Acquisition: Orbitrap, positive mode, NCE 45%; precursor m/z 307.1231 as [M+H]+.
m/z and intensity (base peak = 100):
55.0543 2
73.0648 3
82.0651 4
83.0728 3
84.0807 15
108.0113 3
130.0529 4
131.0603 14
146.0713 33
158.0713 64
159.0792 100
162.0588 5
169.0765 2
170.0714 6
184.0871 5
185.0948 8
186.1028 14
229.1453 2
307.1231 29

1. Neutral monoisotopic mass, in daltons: 306.1150
2. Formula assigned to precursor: C14H19N4O2S+
3. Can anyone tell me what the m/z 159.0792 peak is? C9H9N3+
4. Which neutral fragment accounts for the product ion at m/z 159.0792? C5H10NO2S
5. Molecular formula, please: C14H18N4O2S
6. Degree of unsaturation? 8
7. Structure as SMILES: CS(=O)(=O)N1CCC(CNc2ncnc3ccccc23)C1
